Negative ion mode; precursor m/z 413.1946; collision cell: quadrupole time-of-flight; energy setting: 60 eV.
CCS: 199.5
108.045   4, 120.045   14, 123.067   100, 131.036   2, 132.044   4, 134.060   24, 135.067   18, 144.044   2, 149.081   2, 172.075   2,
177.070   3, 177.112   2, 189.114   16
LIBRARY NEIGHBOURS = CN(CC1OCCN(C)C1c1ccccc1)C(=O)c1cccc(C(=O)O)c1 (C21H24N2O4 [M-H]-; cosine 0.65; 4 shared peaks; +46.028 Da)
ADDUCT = [M+HCOO]-
NEUTRAL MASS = 368.1961
CANDIDATE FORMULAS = C17H33ClO6 (-0.5 ppm), C19H24N6O2 (+0.9 ppm), C16H28ClF3N4 (+2.5 ppm); 54 CHNOPSFCl formulas within 10 ppm
FORMULA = C19H24N6O2
RDBE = 11
SMILES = C(=O)(NCC1CCCN1c1cc(NC)ncn1)c1cccc(C(=O)NC)c1
